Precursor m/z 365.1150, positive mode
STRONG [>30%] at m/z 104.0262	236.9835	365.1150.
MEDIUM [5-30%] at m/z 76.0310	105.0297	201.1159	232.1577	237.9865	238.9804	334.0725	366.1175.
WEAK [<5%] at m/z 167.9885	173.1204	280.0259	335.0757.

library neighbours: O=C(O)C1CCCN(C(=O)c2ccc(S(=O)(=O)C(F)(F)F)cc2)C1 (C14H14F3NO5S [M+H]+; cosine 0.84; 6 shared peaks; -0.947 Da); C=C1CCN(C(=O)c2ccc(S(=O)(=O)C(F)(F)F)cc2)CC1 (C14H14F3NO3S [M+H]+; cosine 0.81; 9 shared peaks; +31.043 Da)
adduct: [M+H]+
neutral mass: 364.1068
formula: C15H19F3N2O3S
fragments: 334.0725 C14H15F3NO3S+, 280.0259 C10H9F3NO3S+, 236.9835 C8H4F3O3S+, 232.1577 C14H20N2O+, 104.0262 C7H4O+, 76.0310 C6H4+
rdbe: 6
groups: amide; sulfone; secondary amine; benzene ring; piperidine; trifluoromethyl
smiles: CNCC1CCCN(C(=O)c2ccc(S(=O)(=O)C(F)(F)F)cc2)C1
instrument: Bruker timsTOF Pro 2
collision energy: 20/40/60 eV combined
ccs: 184.6
